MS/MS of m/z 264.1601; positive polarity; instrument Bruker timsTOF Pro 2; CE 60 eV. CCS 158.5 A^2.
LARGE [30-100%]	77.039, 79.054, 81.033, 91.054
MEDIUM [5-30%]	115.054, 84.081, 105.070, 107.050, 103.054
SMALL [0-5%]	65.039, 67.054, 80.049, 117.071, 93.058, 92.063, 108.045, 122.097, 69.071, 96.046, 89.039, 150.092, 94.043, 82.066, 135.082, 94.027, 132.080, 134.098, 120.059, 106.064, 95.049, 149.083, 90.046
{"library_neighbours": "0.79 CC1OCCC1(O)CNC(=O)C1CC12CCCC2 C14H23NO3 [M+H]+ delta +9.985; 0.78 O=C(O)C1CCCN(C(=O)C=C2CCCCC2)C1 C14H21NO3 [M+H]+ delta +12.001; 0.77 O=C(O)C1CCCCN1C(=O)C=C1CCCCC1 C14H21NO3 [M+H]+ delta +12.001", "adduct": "[M+H]+", "formula": "C15H21NO3", "smiles": "O=C(CC1(O)CCC1)N1CCCCC1c1ccco1", "name": "1-[2-(furan-2-yl)piperidin-1-yl]-2-(1-hydroxycyclobutyl)ethan-1-one"}
